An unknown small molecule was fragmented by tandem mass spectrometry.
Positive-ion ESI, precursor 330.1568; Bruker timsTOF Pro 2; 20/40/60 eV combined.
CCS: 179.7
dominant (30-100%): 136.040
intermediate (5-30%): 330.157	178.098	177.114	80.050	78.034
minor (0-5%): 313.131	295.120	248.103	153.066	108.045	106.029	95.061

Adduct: [M+H]+
Formula: C16H19N5O3
Groups: amide, lactam, methoxy, pyridine, pyrazole
Smiles: COc1ncccc1C(=O)NC1CCC(=O)NC1c1ccnn1C
Name: 2-methoxy-N-[(2R,3R)-2-(1-methyl-1H-pyrazol-5-yl)-6-oxopiperidin-3-yl]pyridine-3-carboxamide
